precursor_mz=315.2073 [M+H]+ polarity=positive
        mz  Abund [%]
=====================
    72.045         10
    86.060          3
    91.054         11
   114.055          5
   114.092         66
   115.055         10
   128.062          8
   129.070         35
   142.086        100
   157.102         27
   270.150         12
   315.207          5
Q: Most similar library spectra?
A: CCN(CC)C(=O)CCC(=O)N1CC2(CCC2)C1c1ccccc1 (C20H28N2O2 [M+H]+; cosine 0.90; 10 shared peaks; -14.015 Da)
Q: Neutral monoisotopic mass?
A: 314.1994
Q: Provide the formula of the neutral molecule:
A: C19H26N2O2
Q: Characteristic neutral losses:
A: C2H7N (dimethylamine or ethylamine) to 270.150
Q: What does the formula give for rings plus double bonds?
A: 8
Q: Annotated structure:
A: C1CC2(C1)CN(C(=O)CCCC(=O)NCC)C2c1ccccc1
Q: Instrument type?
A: Bruker timsTOF Pro 2
Q: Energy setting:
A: stepped 20/40/60 eV
Q: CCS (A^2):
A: 179.1
